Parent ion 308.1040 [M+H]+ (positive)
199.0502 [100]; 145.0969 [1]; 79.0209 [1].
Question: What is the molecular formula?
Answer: C17H13N3O3
Question: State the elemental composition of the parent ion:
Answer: C17H14N3O3+
Question: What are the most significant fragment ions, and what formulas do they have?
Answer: 199.0502 C11H7N2O2+
Question: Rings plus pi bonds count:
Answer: 13
Question: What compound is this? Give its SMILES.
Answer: O=C(Nc1ccccc1O)c1cccc(Oc2cnccn2)c1
Question: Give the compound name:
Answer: N-(2-hydroxyphenyl)-3-(pyrazin-2-yloxy)benzamide
Question: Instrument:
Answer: Orbitrap ID-X
Question: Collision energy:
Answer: NCE 20
